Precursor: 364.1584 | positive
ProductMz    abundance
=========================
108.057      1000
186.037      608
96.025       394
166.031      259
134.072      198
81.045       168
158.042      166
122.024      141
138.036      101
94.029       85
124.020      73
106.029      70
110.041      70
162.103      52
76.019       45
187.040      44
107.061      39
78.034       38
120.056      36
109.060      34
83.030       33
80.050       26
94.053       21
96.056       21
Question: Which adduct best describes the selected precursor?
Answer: [M+H]+
Question: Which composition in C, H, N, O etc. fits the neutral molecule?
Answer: C17H19F2N5O2
Question: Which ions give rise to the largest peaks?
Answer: 186.037 C8H6F2NO2+, 166.031 C8H5FNO2+, 158.042 C7H6F2NO+, 122.024 C6H4NO2+, 106.029 C6H4NO+, 94.029 C5H4NO+, 81.045 C4H5N2+, 78.034 C5H4N+
Question: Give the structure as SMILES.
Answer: O=C(NC1CCN(c2cccnn2)CC1)c1cccnc1OCC(F)F
Question: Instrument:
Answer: Bruker timsTOF Pro 2
Question: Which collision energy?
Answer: 60 eV
Question: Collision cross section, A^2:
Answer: 181.7
